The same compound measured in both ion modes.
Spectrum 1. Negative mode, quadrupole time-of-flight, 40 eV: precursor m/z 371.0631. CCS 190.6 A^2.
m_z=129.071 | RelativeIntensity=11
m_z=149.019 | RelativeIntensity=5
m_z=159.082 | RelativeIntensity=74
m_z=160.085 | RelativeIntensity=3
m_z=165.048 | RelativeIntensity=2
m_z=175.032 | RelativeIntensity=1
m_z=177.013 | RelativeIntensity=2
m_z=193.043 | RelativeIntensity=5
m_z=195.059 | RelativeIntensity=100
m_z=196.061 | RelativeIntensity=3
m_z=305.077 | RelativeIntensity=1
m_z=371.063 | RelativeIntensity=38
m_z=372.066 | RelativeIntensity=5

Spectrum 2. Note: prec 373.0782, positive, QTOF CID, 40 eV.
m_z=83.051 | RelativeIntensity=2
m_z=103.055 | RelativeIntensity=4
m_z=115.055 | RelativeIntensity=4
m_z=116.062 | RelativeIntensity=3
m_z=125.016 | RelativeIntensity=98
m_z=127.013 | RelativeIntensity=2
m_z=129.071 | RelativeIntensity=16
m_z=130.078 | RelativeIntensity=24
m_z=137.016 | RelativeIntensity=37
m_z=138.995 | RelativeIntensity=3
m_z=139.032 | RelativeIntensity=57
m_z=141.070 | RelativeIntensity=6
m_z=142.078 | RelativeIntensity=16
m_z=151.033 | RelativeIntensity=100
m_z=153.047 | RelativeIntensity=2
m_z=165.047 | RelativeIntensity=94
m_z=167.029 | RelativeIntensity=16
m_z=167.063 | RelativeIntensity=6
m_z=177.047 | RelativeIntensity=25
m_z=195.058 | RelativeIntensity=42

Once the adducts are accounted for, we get 372.0704 from 371.0631 as [M-H]-, 372.0709 from 373.0782 as [M+H]+.
Chemical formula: C19H17ClN2O2S
Label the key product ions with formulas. from the [M+H]+ precursor, 165.047 C10H10Cl+, 151.033 C7H7N2S+, 139.032 C8H8Cl+, 137.016 C8H6Cl+, 125.016 C7H6Cl+
Name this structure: N-(1,3-benzothiazol-2-yl)-4-(4-chlorophenyl)oxane-4-carboxamide
Top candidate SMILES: O=C(Nc1nc2ccccc2s1)C1(c2ccc(Cl)cc2)CCOCC1
